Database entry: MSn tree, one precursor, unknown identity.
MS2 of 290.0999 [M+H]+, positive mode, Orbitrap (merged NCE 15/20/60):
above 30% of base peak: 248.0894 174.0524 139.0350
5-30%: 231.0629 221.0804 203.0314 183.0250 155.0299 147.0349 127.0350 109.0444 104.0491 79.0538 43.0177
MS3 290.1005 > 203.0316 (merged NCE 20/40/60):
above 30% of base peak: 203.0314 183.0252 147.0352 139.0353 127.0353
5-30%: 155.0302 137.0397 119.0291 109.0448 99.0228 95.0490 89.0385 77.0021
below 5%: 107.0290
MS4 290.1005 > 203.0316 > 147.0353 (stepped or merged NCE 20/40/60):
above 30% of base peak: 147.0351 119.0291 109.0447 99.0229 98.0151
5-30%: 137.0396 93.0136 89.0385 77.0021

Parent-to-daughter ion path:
C13H15F3NO3+ -(C4H9NO)-> C9H6F3O2+
- Which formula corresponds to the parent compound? C13H14F3NO3
- Output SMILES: CCOC(=O)C(NC(C)=O)(c1ccccc1)C(F)(F)F
